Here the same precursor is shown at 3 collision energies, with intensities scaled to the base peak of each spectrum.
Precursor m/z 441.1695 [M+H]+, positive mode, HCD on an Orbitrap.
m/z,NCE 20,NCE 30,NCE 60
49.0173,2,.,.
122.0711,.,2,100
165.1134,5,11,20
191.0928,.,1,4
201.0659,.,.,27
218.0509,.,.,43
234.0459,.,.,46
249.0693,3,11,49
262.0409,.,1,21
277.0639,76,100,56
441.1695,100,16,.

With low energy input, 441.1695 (C21H25N6O3S+) is the prominent product ion; with high energy input, 122.0711 (C6H8N3+) is.
Fragments	277.0639 C13H13N2O3S+, 249.0693 C12H13N2O2S+, 218.0509 C11H10N2OS+, 165.1134 C8H13N4+, 122.0711 C6H8N3+
Formula	C21H24N6O3S
Smiles	COc1ccc(OC)c(Nc2nc(CC(=O)N3CCN(c4ncccn4)CC3)cs2)c1
